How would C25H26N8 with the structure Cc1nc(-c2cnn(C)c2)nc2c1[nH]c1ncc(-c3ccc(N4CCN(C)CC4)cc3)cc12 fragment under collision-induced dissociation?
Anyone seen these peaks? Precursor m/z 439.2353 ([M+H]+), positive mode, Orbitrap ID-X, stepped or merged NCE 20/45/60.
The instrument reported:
mz,intensity,formula
42.034,6,C2H4N+
56.049,4,C3H6N+
58.065,67,C3H8N+
70.065,27,C4H8N+
72.080,10,C4H10N+
207.091,6,
234.103,11,
339.136,6,C20H15N6+
341.151,22,C20H17N6+
354.147,7,C20H16N7+
382.178,40,C22H20N7+
439.236,100,C25H27N8+
